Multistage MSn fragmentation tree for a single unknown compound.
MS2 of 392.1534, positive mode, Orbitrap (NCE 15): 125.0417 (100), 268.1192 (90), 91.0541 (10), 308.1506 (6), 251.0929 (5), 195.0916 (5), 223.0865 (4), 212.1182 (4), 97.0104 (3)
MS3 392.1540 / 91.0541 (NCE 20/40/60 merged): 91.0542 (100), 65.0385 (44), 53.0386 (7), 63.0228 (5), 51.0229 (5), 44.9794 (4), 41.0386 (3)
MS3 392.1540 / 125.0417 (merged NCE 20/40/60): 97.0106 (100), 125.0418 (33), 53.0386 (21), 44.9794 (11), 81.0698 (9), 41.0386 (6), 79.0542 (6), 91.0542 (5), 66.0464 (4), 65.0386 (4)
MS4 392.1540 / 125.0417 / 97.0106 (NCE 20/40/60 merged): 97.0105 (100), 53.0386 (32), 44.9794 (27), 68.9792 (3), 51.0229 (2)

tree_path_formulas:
C21H22N5OS+, minus C14H15N5OS gives C7H7+
C21H22N5OS+, minus C14H13N5O gives C7H9S+, minus C2H4 gives C5H5S+
Which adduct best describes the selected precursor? [M+H]+
Predicted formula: C21H21N5OS
Structure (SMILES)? CCC(NC(=O)c1nnn(Cc2ccccc2)c1-n1cccc1)c1cccs1
